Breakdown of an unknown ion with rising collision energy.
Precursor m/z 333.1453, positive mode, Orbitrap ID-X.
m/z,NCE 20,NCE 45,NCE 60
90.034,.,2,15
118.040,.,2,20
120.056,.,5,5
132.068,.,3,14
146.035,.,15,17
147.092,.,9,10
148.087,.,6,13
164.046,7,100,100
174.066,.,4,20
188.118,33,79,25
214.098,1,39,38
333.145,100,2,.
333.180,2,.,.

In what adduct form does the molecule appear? [M+H]+. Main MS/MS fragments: 214.098 C12H12N3O+, 188.118 C11H14N3+, 146.035 C7H4N3O+, 118.040 C6H4N3+, 90.034 C6H4N+. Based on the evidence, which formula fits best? C18H16N6O. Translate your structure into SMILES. Cc1cc(C)n(-c2ccc(NC(=O)c3[nH]nc4ncccc34)cc2)n1.
